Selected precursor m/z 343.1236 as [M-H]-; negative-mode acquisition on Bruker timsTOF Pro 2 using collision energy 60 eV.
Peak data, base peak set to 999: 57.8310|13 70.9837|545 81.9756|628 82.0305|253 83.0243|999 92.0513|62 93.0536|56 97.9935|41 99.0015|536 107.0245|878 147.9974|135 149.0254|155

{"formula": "C17H20N4O2S", "groups": "amide; aniline nitrogen; benzene ring; pyrrolidine; thiazole", "smiles": "N(C(C)=O)c1nc(C(=O)NCC2CCN(c3ccccc3)C2)cs1"}
